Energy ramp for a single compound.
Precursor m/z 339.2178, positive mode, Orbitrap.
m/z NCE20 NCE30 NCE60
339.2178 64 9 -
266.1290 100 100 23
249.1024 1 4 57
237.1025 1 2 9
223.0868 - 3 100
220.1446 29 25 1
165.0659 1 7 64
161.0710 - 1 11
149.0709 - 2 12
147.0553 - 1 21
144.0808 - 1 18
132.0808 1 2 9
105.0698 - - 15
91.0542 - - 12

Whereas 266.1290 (C16H16N3O+) is the most intense fragment under gentle conditions, 223.0868 (C14H11N2O+) prevails under harsh ones.
Adduct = [M+H]+
Fragments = 266.1290 C16H16N3O+, 249.1024 C16H13N2O+, 223.0868 C14H11N2O+, 220.1446 C12H18N3O+, 161.0710 C9H9N2O+, 149.0709 C8H9N2O+, 147.0553 C8H7N2O+, 144.0808 C10H10N+
Formula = C20H26N4O
Name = N,N-DIETHYL-2-(3-PHENYLPIPERAZIN-1-YL)PYRIDINE-3-CARBOXAMIDE
Smiles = CCN(CC)C(=O)c1cccnc1N1CCNC(c2ccccc2)C1
